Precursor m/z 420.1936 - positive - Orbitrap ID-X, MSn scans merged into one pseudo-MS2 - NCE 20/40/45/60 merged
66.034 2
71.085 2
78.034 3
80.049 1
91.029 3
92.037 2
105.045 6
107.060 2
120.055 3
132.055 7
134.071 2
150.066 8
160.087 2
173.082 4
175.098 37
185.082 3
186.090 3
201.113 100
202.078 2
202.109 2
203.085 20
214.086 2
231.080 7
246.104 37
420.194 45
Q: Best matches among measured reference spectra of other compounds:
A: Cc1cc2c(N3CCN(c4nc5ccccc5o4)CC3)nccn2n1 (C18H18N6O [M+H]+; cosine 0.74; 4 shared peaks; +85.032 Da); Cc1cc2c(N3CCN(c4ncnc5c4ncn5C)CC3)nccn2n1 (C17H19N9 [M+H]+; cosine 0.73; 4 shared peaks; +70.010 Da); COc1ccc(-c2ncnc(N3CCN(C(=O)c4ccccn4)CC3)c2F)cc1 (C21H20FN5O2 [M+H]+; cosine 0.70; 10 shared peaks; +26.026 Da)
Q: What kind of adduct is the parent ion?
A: [M+H]+
Q: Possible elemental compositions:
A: C14H26FN9O3S (0.0 ppm), C22H22FN7O (-1.6 ppm), C16H36Cl2N3O3P (-1.9 ppm), C17H25N9O2S (+2.7 ppm); 59 CHNOPSFCl formulas within 5 ppm
Q: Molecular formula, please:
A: C22H22FN7O
Q: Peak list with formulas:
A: 246.104 C13H13FN3O+; 201.113 C11H13N4+; 175.098 C9H11N4+
Q: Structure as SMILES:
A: COc1ccc(-c2ncnc(N3CCN(c4nccn5nc(C)cc45)CC3)c2F)cc1
